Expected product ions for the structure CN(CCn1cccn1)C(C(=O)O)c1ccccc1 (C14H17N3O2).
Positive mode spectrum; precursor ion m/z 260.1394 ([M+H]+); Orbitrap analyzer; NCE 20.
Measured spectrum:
mass/charge | height | label
:-: | :-: | :-:
192.102 | 100 | C11H14NO2+
260.139 | 27 | C14H18N3O2+
214.134 | 24 | C13H16N3+
126.102 | 16 | C6H12N3+
146.096 | 11 | C10H12N+
58.065 | 9 | C3H8N+
135.044 | 8 | C8H7O2+
86.060 | 5 | C4H8NO+
